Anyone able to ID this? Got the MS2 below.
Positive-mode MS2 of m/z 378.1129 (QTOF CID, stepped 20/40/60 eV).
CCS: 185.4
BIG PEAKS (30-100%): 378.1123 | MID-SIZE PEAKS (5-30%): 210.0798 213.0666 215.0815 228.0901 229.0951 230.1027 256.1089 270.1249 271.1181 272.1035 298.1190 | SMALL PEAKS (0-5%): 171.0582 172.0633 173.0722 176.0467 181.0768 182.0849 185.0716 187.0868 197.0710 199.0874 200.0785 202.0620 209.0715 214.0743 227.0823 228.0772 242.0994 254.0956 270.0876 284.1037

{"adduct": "[M+H]+", "formula": "C17H19N3O5S", "groups": "amide; pyridine; furan", "smiles": "O=C(NCCS(C)(=O)=O)c1cc(-c2cc(C)oc2C)nc2onc(C)c12"}
